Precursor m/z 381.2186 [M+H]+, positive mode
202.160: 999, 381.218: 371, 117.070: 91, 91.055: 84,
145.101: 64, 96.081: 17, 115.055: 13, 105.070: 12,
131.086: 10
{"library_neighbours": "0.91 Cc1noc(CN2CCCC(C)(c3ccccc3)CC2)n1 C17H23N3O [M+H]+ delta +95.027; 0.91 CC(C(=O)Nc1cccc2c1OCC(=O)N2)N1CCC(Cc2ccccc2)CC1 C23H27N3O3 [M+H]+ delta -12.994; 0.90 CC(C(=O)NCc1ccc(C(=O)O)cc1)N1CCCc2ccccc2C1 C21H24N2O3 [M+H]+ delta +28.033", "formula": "C23H28N2O3", "precursor_ion": "C23H29N2O3+", "fragments": "202.160 C14H20N+, 145.101 C11H13+, 117.070 C9H9+, 91.055 C7H7+", "smiles": "CC1CN(C(C)C(=O)NCc2ccc(C(=O)O)cc2)CCC1c1ccccc1", "name": "4-{[2-(3-methyl-4-phenylpiperidin-1-yl)propanamido]methyl}benzoic acid", "instrument": "Bruker timsTOF Pro 2", "collision_energy": "stepped 20/40/60 eV", "ccs": "196.9"}
